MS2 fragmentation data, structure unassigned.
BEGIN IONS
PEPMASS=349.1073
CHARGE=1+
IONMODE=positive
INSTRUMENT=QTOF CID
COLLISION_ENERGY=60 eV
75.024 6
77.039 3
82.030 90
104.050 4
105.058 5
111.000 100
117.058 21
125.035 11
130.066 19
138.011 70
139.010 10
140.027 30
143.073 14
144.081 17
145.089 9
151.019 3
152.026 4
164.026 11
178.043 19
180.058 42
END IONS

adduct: [M+H]+
formula: C16H17ClN4O3
groups: amide, aniline nitrogen, benzene ring, pyrrolidine, pyrimidine, aryl chloride
smiles: O=C(Cn1ccc(=O)[nH]c1=O)NC1CCN(c2cccc(Cl)c2)C1
